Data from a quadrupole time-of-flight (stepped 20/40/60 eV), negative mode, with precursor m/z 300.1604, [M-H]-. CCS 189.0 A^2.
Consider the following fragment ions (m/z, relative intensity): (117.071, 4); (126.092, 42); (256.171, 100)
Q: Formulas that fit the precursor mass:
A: C18H23NO3 (-0.4 ppm), C12H24N5O2P (+3.0 ppm), C15H24FNO4 (-4.2 ppm); 18 CHNOPSFCl formulas within 10 ppm
Q: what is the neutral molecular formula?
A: C18H23NO3
Q: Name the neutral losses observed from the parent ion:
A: CO2 (carbon dioxide) to 256.171
Q: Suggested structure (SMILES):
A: CC1(C(=O)N2CCC(C(=O)O)(c3ccccc3)C2)CCCC1
